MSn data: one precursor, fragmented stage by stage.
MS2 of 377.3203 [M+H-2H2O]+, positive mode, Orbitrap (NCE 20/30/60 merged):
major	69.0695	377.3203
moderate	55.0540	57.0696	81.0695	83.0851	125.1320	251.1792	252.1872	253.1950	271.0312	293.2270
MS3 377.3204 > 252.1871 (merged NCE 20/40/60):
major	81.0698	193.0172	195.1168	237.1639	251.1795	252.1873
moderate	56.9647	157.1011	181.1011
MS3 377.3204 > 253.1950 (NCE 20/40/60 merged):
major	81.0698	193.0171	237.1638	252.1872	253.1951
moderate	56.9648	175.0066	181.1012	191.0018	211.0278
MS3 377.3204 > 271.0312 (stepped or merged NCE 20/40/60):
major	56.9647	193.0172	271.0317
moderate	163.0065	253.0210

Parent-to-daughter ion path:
C28H41+ -(C9H17)-> C19H24+
C28H41+ -(C9H16)-> C19H25+
FORMULA: C28H44O2
SMILES: CC(C)C(C)C=CC(C)C1CCC2C3=CC4OC45CC(O)CCC5(C)C3CCC21C
NAME: 5,6-Epoxyergosterol
MAIN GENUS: Ophiocordyceps
